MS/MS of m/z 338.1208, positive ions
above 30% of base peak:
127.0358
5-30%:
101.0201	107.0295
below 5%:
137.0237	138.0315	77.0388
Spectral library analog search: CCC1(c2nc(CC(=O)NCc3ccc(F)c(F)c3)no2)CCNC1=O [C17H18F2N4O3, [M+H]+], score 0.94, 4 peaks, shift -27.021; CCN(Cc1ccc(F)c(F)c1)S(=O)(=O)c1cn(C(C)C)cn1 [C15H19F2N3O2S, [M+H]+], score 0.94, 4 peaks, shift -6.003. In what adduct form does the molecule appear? [M+H]+. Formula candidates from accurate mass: C17H17F2NO4 (+2.8 ppm), C8H16F5N7S (+8.1 ppm), C10H22F2NO7P (+9.9 ppm); 63 CHNOPSFCl formulas within 10 ppm. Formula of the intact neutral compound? C17H17F2NO4. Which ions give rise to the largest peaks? 138.0315 C7H6O3+; 137.0237 C7H5O3+; 127.0358 C7H5F2+; 107.0295 C7H4F+. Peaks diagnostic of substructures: 77.0388 = phenyl. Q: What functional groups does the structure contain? alcohol; secondary amine; benzene ring; aryl fluoride. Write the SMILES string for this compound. OC(CNCc1ccc(F)c(F)c1)COc1ccc2c(c1)OCO2. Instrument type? Bruker timsTOF Pro 2. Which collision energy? 60 eV. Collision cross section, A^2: 178.1.
